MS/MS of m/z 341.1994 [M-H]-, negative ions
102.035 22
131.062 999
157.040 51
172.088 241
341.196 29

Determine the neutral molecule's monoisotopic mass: 342.2056. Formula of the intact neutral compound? C19H26N4O2. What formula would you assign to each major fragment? 172.088 C10H10N3-. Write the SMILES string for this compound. Cc1nn(-c2ccccc2)cc1NC(=O)NC1CC(C)(C)OC1(C)C. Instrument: Bruker timsTOF Pro 2. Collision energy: 40 eV. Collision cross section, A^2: 196.4.
